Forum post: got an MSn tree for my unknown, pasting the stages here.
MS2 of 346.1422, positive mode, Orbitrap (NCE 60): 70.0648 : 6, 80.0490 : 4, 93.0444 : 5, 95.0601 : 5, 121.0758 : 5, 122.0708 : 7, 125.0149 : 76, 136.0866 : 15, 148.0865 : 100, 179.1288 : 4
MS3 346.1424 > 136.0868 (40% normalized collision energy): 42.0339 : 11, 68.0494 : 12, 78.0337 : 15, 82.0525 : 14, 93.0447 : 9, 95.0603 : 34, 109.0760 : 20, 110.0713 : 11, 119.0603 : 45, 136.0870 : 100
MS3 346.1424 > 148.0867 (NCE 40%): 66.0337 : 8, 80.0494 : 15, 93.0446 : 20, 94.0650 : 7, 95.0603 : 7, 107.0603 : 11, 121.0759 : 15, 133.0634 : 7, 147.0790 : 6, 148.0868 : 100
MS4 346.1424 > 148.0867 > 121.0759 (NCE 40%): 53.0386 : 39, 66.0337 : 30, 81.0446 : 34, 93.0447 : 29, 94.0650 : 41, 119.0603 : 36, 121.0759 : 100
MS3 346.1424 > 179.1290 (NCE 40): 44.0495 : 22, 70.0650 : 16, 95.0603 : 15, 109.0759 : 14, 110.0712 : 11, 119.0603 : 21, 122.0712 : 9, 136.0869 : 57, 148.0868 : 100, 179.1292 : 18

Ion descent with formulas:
C17H21ClN5O+ -(C10H11ClN2O)-> C7H10N3+
C17H21ClN5O+ -(C9H11ClN2O)-> C8H10N3+ -(CHN)-> C7H9N2+
C17H21ClN5O+ -(C8H6ClNO)-> C9H15N4+
Adduct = [M+H]+
Formula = C17H20ClN5O
Smiles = Cc1ccc(N2CC(N(C)C(=O)NCc3ccc(Cl)cc3)C2)nn1
